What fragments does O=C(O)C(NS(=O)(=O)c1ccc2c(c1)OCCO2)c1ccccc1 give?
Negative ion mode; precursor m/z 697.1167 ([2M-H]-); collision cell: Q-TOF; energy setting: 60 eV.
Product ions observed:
135.0451: 14
135.0476: 3
199.0047: 36
199.0077: 100
201.0027: 6
Ion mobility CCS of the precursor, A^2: 237.5
